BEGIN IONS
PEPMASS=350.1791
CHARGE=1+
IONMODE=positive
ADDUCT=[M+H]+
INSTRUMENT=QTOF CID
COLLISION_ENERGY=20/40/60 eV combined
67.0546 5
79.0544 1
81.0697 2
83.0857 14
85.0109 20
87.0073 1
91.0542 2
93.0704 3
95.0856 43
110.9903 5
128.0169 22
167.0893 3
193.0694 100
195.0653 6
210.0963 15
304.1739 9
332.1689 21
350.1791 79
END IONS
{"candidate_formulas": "C19H27NO3S (+1.9 ppm), C15H26F2N3O2P (-3.6 ppm), C16H25F2NO5 (+5.0 ppm), C17H26F3NOS (+8.9 ppm); 39 CHNOPSFCl formulas within 10 ppm", "formula": "C19H27NO3S", "groups": "carboxylic acid, amide, thiophene", "smiles": "O=C(NC1CCCC(C(=O)O)CC1)c1csc(C2CCCCC2)c1"}
